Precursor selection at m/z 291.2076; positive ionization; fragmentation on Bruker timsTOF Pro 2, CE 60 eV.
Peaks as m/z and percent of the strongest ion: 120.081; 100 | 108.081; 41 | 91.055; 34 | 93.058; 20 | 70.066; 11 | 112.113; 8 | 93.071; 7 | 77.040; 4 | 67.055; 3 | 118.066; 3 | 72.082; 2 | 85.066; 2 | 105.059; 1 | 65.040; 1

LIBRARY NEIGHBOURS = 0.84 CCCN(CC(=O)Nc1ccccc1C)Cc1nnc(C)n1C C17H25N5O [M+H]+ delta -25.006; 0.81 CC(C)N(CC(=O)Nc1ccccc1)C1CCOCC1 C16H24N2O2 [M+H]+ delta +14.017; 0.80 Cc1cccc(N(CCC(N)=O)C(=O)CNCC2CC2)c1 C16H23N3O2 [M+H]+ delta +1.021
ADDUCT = [M+H]+
NEUTRAL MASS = 290.1994
FORMULA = C17H26N2O2
PRECURSOR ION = C17H27N2O2+
DIAGNOSTIC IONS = 77.040 = phenyl
RDBE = 6
GROUPS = amide; tertiary amine; benzene ring
SMILES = Cc1ccc(NC(=O)CN(C(C)C)C2CCOCC2)cc1
